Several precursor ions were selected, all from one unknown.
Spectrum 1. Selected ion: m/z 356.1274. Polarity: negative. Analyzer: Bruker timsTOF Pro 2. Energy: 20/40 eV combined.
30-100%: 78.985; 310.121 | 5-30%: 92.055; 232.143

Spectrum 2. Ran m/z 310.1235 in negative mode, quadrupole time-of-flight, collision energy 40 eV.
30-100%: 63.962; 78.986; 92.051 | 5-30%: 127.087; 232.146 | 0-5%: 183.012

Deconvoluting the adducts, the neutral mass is 311.1292 from 356.1274 as [M+HCOO]-, 311.1308 from 310.1235 as [M-H]-.
{"formula": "C14H21N3O3S", "fragments": "from the [M-H]- precursor, 232.146 C13H18N3O-; 127.087 C6H11N2O-; 92.051 C6H6N-; 78.986 CH3O2S-; 63.962 O2S-", "name": "1-methanesulfonyl-N-[2-(pyridin-3-yl)ethyl]piperidine-2-carboxamide", "smiles": "CS(=O)(=O)N1CCCCC1C(=O)NCCc1cccnc1"}
